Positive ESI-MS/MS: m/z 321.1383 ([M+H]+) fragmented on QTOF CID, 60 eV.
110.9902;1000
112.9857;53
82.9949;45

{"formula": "C15H20N4O2S", "fragments": "110.9902 C5H3OS+; 82.9949 C4H3S+", "smiles": "O=C(c1cccs1)N(C)CC(=O)Nc1cc(C(C)(C)C)n[nH]1"}
